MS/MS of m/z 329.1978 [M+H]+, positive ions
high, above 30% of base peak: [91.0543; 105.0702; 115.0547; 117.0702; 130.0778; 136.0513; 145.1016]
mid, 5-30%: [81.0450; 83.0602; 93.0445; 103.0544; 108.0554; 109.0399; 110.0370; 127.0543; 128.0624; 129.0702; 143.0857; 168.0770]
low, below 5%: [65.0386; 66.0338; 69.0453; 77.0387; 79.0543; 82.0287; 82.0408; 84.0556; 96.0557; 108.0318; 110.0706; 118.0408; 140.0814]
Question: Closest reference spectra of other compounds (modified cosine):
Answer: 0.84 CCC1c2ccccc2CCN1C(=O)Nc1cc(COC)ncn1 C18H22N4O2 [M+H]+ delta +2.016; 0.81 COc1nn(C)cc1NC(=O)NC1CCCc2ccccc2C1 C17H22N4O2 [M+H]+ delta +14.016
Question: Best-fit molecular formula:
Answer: C18H24N4O2
Question: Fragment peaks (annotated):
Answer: 145.1016 C11H13+; 136.0513 C6H6N3O+; 130.0778 C10H10+; 117.0702 C9H9+; 115.0547 C9H7+; 105.0702 C8H9+; 91.0543 C7H7+; 81.0450 C4H5N2+
Question: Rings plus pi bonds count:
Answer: 9
Question: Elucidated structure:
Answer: COCCn1cc(NC(=O)NCC2CCCc3ccccc32)cn1
Question: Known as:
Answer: 3-[1-(2-methoxyethyl)-1H-pyrazol-4-yl]-1-[(1,2,3,4-tetrahydronaphthalen-1-yl)methyl]urea
Question: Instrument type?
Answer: Bruker timsTOF Pro 2
Question: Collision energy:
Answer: 60 eV
Question: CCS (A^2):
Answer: 182.5
